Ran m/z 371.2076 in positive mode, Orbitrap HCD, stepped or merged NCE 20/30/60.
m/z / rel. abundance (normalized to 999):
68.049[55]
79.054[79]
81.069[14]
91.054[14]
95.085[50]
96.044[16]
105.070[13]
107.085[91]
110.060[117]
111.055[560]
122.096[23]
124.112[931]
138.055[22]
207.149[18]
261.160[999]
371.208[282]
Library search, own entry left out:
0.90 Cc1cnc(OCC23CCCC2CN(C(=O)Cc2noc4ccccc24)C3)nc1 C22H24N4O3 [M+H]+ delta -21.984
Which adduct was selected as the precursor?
[M+H]+
Monoisotopic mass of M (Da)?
370.2005
Provide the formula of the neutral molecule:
C20H26N4O3
Exercise: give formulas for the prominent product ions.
261.160 C15H21N2O2+; 124.112 C8H14N+; 111.055 C5H7N2O+; 110.060 C6H8NO+; 107.085 C8H11+; 95.085 C7H11+; 79.054 C6H7+; 68.049 C4H6N+
What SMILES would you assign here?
Cc1cnc(OCC23CCCC2CN(C(=O)Cc2c(C)noc2C)C3)nc1
